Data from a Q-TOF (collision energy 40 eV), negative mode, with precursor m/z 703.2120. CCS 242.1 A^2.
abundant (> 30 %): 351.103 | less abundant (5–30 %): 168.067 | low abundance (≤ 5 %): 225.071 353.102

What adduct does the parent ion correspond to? [2M-H]-. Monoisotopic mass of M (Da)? 352.1093. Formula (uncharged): C16H20N2O5S. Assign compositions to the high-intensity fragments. 168.067 C8H10NO3-. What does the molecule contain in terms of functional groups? carboxylic acid; amide; aniline nitrogen; sulfonamide; benzene ring. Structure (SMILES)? c12ccccc1CN(C(=O)C1CC(C(=O)O)C1)CCN2S(C)(=O)=O.
